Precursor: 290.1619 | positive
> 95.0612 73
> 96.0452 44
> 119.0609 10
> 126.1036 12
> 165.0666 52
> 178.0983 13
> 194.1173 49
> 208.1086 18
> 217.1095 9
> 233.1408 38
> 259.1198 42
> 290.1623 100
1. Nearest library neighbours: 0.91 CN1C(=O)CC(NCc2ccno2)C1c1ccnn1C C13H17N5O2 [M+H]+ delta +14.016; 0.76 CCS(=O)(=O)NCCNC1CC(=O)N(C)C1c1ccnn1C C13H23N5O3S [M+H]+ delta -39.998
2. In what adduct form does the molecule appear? [M+H]+
3. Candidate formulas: C14H19N5O2 (+2.6 ppm), C12H24N3O3P (-3.1 ppm), C13H24ClN3O2 (-3.7 ppm), C11H23ClF3N3 (+4.7 ppm); 13 CHNOPSFCl formulas within 10 ppm
4. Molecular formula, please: C14H19N5O2
5. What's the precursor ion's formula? C14H20N5O2+
6. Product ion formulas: 259.1198 C13H15N4O2+; 233.1408 C12H17N4O+; 165.0666 C8H9N2O2+; 96.0452 C5H6NO+; 95.0612 C5H7N2+
7. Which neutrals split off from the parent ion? CH5N (methylamine) to 259.1198
8. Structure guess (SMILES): Cc1cc(CNC2CC(=O)N(C)C2c2ccnn2C)on1
9. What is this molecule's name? (4R,5R)-1-methyl-4-{[(3-methyl-1,2-oxazol-5-yl)methyl]amino}-5-(1-methyl-1H-pyrazol-5-yl)pyrrolidin-2-one
10. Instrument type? Bruker timsTOF Pro 2
11. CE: 20/40/60 eV combined
